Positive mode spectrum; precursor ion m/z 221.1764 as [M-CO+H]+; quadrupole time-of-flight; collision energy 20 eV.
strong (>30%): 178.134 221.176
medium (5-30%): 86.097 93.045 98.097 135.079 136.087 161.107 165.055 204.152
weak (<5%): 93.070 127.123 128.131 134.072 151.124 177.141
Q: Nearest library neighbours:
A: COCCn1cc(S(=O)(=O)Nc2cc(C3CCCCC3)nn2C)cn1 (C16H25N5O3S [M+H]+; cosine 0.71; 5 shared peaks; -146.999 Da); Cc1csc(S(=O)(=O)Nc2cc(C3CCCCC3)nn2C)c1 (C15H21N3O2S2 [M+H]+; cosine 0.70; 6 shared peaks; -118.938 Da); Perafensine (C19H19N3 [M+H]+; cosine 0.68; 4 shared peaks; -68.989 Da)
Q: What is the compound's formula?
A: C13H20N4O
Q: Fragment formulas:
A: 178.134 C10H16N3+; 135.079 C7H9N3+; 86.097 C5H12N+
Q: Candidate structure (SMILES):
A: CCCC1(C)C(=O)NCCN1Cc1cncnc1
